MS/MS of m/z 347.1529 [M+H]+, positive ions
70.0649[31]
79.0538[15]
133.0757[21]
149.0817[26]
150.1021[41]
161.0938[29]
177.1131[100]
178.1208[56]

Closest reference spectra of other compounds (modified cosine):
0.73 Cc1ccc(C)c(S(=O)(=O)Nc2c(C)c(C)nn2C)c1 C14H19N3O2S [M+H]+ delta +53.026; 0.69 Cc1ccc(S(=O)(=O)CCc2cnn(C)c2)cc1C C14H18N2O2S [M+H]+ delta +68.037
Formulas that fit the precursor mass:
C17H22N4O2S (-2.1 ppm), C25H18N2 (-4.0 ppm), C13H24F2O8 (+4.9 ppm); 36 CHNOPSFCl formulas within 5 ppm
Identify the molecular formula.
C17H22N4O2S
Can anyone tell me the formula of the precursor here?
C17H23N4O2S+
Write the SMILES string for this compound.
N1(c2ccnc(CNS(=O)(=O)c3ccc(CC)cc3)n2)CCCC1
Instrument:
Orbitrap ID-X
Collision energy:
NCE 60
